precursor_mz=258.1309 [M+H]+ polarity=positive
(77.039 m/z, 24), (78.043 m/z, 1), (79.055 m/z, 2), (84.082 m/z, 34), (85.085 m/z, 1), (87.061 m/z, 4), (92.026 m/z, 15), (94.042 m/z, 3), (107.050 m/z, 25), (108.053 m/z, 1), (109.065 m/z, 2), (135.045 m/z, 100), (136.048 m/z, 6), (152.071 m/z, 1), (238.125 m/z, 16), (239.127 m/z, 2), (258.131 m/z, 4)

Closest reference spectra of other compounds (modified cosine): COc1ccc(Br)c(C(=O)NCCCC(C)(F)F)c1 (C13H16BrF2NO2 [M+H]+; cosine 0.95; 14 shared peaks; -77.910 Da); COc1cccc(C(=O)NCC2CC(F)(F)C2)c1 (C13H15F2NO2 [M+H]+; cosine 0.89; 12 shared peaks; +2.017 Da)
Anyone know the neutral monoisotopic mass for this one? 257.1227
What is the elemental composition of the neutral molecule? C13H17F2NO2
Fragment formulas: 238.125 C13H17FNO2+; 135.045 C8H7O2+; 87.061 C5H8F+; 84.082 C5H10N+
Informative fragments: 135.045 = methylenedioxybenzyl or methoxybenzoyl
Compound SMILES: COc1cccc(C(=O)NCCCC(C)(F)F)c1
Instrument: Bruker timsTOF Pro 2
Which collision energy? 20/40/60 eV combined
Collision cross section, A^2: 155.1
